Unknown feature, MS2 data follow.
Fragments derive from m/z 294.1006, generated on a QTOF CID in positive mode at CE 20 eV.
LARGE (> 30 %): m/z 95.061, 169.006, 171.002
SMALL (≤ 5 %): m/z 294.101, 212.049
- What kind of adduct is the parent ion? [M+H]+
- Composition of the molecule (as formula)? C14H16ClN3O2
- Give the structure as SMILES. COc1ccc(Cl)cc1C(=O)N(C)Cc1cnn(C)c1
